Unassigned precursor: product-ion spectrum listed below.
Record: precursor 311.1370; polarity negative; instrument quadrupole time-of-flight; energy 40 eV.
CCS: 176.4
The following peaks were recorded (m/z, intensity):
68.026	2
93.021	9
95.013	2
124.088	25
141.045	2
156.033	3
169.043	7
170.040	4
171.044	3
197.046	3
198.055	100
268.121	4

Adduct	[M-H]-
Neutral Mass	312.1447
Fragments	124.088 C6H10N3-, 93.021 C3HN4-
Formula	C14H16N8O
Groups	amide, benzene ring
Smiles	CC(C)(C)n1cnc(C(=O)Nc2ccccc2-c2nn[nH]n2)n1
